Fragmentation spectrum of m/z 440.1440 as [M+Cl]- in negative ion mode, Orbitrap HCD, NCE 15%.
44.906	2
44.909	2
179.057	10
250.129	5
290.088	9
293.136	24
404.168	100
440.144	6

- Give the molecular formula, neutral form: C17H23N7O5
- Can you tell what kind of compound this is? Organic acids and derivatives > Carboxylic acids and derivatives > Amino acids, peptides, and analogues
- Functional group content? amide, imide, urea, pyrrolidine, imidazole
- Propose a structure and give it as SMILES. CN1C(=O)CC(C(=O)NC(Cc2cnc[nH]2)C(=O)N2CCCC2C(N)=O)NC1=O
- Best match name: Taltirelin
